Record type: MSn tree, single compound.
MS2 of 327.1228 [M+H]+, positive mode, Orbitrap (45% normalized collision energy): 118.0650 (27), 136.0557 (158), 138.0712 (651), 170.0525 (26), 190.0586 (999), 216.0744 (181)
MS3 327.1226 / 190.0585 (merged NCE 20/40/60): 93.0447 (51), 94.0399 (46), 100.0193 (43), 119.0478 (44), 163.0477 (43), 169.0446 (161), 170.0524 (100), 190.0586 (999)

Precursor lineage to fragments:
C15H15F4N4+, minus C8H8FN gives C7H7F3N3+
- Identify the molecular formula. C15H14F4N4
- Compound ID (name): 2-[4-(4-fluorophenyl)piperazin-1-yl]-4-(trifluoromethyl)pyrimidine
- Predicted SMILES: FC(F)(F)c1ccnc(N2CCN(c3ccc(F)cc3)CC2)n1
